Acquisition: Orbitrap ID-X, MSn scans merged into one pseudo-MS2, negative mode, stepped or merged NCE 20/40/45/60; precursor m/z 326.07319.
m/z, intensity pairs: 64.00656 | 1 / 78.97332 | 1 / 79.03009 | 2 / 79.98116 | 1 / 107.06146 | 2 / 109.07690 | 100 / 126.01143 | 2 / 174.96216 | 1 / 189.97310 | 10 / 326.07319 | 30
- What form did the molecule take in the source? [M-H]-
- What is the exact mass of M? 327.0808
- Formula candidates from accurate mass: C13H20Cl2FNO3 (+0.1 ppm), C14H18ClN3O2S (-1.1 ppm), C12H12ClF2N7 (-1.9 ppm), C6H17Cl2F2N7O2 (+4.8 ppm); 37 CHNOPSFCl formulas within 5 ppm
- What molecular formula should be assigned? C14H18ClN3O2S
- Annotate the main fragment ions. 189.97310 C6H5ClNO2S-; 109.07690 C6H9N2-
- Rings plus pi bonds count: 7
- Compound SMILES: Cc1nn(CCNS(=O)(=O)c2ccc(Cl)cc2)c(C)c1C
